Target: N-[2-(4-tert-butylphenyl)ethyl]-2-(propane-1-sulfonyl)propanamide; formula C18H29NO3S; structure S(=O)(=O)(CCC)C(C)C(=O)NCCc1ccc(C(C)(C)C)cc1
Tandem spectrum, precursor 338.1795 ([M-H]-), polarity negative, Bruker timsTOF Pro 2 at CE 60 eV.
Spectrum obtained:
63.964:100 78.988:13 93.004:87 163.112:10
